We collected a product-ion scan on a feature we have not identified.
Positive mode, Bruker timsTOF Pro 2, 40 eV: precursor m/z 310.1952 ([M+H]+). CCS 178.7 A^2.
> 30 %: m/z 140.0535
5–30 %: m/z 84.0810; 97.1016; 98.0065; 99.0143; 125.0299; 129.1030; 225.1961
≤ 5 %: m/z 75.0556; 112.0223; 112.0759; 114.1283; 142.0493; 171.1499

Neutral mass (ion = [M+H]+): 310.1952 - 1.0073 = 309.1879 Da.
Only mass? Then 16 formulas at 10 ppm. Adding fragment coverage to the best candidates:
C16H27N3OS +1.4 ppm, 90%
C13H28FN3O2S -2.3 ppm, 31%
C13H25F2N3O3 +4.9 ppm, 28%
C9H24FN9S +6.4 ppm, 84%
C16H24FN3O2 +8.6 ppm, 28%
The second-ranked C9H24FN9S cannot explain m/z 129.1030, whereas C16H27N3OS assigns it as C6H13N2O+.
Assigned: C16H27N3OS; ppm error +1.4; rings + double bonds 5.
Fragments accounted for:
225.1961 C13H25N2O+, loss of C3H3NS
140.0535 C7H10NS+, loss of C9H18N2O
129.1030 C6H13N2O+, loss of C10H15NS
97.1016 C7H13+, loss of C9H15N3OS
84.0810 C5H10N+, loss of C11H18N2OS
Annotation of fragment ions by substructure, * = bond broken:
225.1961 *C(C)(CC)NCC(=O)NC1CCCCC1C
140.0535 *C(C)(CC)c1nccs1
129.1030 *NC(=O)CNC(*)(C)CC
97.1016 *C1CCCCC1C
The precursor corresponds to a C16H27N3OS species with structure N(CC(=O)NC1CCCCC1C)C(C)(CC)c1nccs1.
